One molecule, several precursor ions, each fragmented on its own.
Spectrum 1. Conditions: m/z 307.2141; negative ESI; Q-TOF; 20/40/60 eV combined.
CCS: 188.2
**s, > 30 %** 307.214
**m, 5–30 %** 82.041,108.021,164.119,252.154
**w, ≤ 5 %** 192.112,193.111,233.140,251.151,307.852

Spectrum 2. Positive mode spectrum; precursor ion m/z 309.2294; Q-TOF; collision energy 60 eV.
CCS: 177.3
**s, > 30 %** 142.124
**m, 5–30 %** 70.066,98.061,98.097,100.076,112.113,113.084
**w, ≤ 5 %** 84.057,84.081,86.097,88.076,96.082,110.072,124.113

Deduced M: 308.2214 from 307.2141 as [M-H]-, 308.2221 from 309.2294 as [M+H]+.
1. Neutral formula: C16H28N4O2
2. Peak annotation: from the [M+H]+ precursor, 142.124 C8H16NO+; 112.113 C7H14N+; 100.076 C5H10NO+; 98.061 C5H8NO+; 70.066 C4H8N+
3. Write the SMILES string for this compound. CCC1CN(C(C)C(=O)Nc2ccnn2C(C)CC)CCO1
